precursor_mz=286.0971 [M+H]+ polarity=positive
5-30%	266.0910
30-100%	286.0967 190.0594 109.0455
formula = C13H11F4N3
smiles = Cc1cc(C(F)(F)F)nc(NCc2ccc(F)cc2)n1
instrument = Bruker timsTOF Pro 2
collision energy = 20 eV
ccs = 156.9
